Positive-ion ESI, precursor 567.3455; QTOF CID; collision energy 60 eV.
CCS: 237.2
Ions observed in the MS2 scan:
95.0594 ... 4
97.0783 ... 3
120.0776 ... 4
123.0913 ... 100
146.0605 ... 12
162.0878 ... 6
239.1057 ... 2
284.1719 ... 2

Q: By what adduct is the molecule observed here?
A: [2M+H]+
Q: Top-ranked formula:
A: C17H21N3O
Q: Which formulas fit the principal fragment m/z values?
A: 146.0605 C9H8NO+, 123.0913 C7H11N2+, 95.0594 C5H7N2+
Q: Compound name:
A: 1-(2,3-dihydro-1H-indol-1-yl)-3-(3,5-dimethyl-1H-pyrazol-4-yl)butan-1-one
Q: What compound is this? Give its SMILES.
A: Cc1n[nH]c(C)c1C(C)CC(=O)N1CCc2ccccc21
